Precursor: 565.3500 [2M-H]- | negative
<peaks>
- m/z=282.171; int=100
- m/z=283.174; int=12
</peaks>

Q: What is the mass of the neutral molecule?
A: 283.1784
Q: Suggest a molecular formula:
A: C15H25NO4
Q: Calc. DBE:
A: 4
Q: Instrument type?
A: Bruker timsTOF Pro 2
Q: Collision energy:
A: 20 eV
Q: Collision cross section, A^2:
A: 248.6
